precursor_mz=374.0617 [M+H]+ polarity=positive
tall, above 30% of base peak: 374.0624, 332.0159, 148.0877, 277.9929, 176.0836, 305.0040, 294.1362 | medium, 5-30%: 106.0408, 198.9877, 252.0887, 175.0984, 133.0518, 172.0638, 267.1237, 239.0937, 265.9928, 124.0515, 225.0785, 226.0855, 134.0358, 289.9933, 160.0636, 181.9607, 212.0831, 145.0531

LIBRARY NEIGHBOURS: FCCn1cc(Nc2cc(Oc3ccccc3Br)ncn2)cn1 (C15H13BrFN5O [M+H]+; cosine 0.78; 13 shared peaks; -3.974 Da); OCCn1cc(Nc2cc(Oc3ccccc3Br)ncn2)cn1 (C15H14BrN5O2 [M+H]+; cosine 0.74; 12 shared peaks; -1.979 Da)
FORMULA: C16H16BrN5O
FRAGMENTS: 332.0159 C13H11BrN5O+; 294.1362 C16H16N5O+; 106.0408 C5H4N3+
NEUTRAL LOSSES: C3H6 (propene) to 332.0159, BrH (hydrogen bromide) to 294.1362
SMILES: CCCn1cc(Nc2cc(Oc3ccccc3Br)ncn2)cn1
INSTRUMENT: Bruker timsTOF Pro 2
COLLISION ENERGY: 40 eV
CCS: 176.2
